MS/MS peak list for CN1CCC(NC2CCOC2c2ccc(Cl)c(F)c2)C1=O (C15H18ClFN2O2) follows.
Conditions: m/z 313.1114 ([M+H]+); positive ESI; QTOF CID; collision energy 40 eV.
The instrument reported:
intense: 143.0063 [C7H5ClF+] 185.0405
moderate: 156.9853 [C7H3ClFO+] 197.0417 162.0719 [C10H9FN+] 212.0654 [C11H12ClFN+] 146.0528 [C10H7F+] 169.0217 [C9H7ClF+] 283.1022 [C14H17ClFN2O+] 196.0324 [C10H8ClFN+] 199.0335 [C10H9ClFO+]
faint: 134.0525 [C9H7F+] 133.0444 [C9H6F+] 98.0612 [C5H8NO+] 182.0184 [C9H6ClFN+] 171.0017 [C8H5ClFO+] 168.0133 [C9H6ClF+] 236.0635 [C13H12ClFN+] 148.0693 [C10H9F+] 128.9909 [C6H3ClF+]
